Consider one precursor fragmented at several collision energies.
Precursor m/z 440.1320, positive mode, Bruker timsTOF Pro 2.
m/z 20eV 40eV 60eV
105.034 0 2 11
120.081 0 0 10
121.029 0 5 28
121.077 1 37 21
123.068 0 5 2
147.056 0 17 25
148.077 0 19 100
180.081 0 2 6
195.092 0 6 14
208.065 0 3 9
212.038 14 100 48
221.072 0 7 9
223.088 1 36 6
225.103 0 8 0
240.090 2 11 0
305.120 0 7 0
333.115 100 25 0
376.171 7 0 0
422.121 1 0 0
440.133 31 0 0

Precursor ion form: [M+H]+
Assign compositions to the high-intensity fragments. 223.088 C14H11N2O+; 212.038 C9H10NO3S+; 195.092 C13H11N2+; 147.056 C8H7N2O+; 121.077 C7H9N2+; 105.034 C7H5O+
Formula: C19H25N3O5S2
Annotation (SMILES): CCCS(=O)(=O)Nc1cccc(NC(=O)c2ccc(S(=O)(=O)NCC)cc2)c1C
